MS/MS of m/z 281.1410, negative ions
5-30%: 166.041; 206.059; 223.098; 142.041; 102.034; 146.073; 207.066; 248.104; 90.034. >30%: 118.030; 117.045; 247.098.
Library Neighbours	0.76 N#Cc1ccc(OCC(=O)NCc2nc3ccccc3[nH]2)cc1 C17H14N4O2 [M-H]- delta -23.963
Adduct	[M-H]-
Neutral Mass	282.1481
Formula	C16H18N4O
Fragments	247.098 C15H11N4-, 166.041 C10H4N3-, 117.045 C7H5N2-
Smiles	CC(=O)Nc1cc(C(C)(C)C)nn1-c1ccc(C#N)cc1
Name	N-[3-tert-butyl-1-(4-cyanophenyl)-1H-pyrazol-5-yl]acetamide
Instrument	Bruker timsTOF Pro 2
Collision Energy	60 eV
Ccs	183.9
